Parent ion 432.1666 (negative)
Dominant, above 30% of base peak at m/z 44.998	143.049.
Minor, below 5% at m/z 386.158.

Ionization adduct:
[M+HCOO]-
What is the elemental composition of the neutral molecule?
C21H25NO6
Parent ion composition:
C22H26NO8-
Peak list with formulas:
44.998 CHO2-
Predicted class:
Pyranodioxins
Resolved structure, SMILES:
CC(=O)NC1C(Oc2cccc3ccccc23)OC2COC(C)(C)OC2C1O
Instrument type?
Orbitrap ID-X
Collision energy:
NCE 15/20/60 merged
